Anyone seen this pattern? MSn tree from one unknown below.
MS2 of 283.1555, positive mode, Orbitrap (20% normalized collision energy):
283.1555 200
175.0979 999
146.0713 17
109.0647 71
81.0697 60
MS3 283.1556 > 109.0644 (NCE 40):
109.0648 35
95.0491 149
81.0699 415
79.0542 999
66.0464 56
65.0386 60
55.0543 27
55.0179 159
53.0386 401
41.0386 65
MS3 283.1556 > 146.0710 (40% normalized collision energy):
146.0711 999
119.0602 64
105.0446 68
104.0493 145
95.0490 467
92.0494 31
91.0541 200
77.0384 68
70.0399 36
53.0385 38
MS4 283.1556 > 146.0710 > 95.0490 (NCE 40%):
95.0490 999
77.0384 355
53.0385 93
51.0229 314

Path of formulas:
C16H19N4O+ -(C9H10N4)-> C7H9O+
C16H19N4O+ -(C8H11NO)-> C8H8N3+
Which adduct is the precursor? [M+H]+. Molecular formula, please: C16H18N4O. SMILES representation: O=C(NCc1nncn1-c1ccccc1)C1CC12CCC2.
